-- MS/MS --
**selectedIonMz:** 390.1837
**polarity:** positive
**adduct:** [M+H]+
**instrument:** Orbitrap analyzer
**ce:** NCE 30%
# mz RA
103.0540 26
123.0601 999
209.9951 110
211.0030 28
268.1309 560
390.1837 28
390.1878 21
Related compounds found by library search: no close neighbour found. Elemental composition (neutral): C21H20FN7. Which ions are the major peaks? 268.1309 C13H14N7+; 123.0601 C8H8F+. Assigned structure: c1cc(C(C)Nc2cc(-c3cnn(C)c3)cc(Nc3cnccn3)n2)ccc1F. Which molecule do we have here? ilginatinib.
